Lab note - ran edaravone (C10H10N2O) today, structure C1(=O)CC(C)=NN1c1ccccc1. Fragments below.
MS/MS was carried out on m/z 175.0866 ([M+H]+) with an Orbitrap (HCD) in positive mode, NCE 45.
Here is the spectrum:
ABUNDANT [> 30 %]: m/z 65.038	44.049 [C2H6N+]	106.065 [C7H8N+]	133.076 [C8H9N2+]	130.065 [C9H8N+]	92.049 [C6H6N+]	175.086 [C10H11N2O+]
LESS ABUNDANT [5–30 %]: m/z 79.054 [C6H7+]	54.034 [C3H4N+]	95.049	42.034 [C2H4N+]	132.068 [C8H8N2+]
